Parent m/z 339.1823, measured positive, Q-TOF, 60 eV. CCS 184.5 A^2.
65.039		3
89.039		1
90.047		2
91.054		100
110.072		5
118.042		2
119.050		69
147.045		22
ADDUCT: [M+H]+
FORMULA: C19H22N4O2
FRAGMENTS: 147.045 C9H7O2+, 119.050 C8H7O+, 110.072 C5H8N3+, 91.054 C7H7+, 65.039 C5H5+
GROUPS: amide, benzene ring, piperidine
SMILES: Cc1ccc(NC2CCN(C(=O)c3ccc4c(c3)COC4)CC2)nn1
